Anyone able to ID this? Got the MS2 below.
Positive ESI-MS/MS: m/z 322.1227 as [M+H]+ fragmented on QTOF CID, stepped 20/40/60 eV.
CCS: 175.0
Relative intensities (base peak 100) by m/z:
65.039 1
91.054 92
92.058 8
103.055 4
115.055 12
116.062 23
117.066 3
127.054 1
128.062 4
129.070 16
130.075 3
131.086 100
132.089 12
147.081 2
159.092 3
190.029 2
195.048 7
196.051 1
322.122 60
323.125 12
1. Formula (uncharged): C15H19N3O3S
2. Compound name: N-(5-propyl-1,3,4-oxadiazol-2-yl)-5,6,7,8-tetrahydronaphthalene-1-sulfonamide
3. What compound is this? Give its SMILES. CCCc1nnc(NS(=O)(=O)c2cccc3c2CCCC3)o1
